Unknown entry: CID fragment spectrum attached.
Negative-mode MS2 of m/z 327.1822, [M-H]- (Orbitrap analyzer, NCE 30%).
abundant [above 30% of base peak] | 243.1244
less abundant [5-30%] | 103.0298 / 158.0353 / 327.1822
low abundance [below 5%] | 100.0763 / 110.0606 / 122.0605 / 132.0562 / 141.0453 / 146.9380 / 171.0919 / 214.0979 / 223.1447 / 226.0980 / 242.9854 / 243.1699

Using [M-H]-, the arithmetic 327.1822 + 1.0073 gives 328.1895 Da for M.
5 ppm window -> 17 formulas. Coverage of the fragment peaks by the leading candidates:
C13H25ClN8 +1.2 ppm, 90%
C18H24N4O2 -1.4 ppm, 97%
C11H29FN6S2 +4.8 ppm, 85%
Final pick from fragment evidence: C18H24N4O2, at -1.4 ppm, RDBE 9.
Key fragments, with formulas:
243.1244 C13H15N4O-, loss of C5H8O
214.0979 C12H12N3O-, loss of C6H11NO
158.0353 C8H4N3O-, loss of C10H19NO
110.0606 C6H8NO-, loss of C12H15N3O
103.0298 C6H3N2-, loss of C12H20N2O2
The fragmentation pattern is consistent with CCC(C)C(=O)N1CCCC(C(=O)NCc2ccnc(C#N)c2)C1, formula C18H24N4O2.
